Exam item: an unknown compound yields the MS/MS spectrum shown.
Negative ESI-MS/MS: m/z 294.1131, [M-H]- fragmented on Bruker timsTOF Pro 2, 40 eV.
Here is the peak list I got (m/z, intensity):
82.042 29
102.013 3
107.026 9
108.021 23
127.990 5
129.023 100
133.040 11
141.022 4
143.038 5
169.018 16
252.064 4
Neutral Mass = 295.1200
Precursor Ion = C13H17ClN5O-
Fragments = 169.018 C7H6ClN2O-, 133.040 C7H5N2O-, 129.023 C5H6ClN2-, 108.021 C4H2N3O-, 82.042 C3H4N3-
Formula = C13H18ClN5O
Smiles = Cc1nn(CC(=O)Nc2ccnn2C(C)C)c(C)c1Cl
Name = 2-(4-chloro-3,5-dimethyl-1H-pyrazol-1-yl)-N-[1-(propan-2-yl)-1H-pyrazol-5-yl]acetamide
